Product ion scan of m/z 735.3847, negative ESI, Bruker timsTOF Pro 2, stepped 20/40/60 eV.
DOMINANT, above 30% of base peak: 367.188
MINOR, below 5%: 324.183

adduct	[2M-H]-
formula	C19H24N6O2
smiles	NC(=O)c1cc(C2CCCN(C(=O)c3ccc(N4CCCC4)nc3)C2)n[nH]1
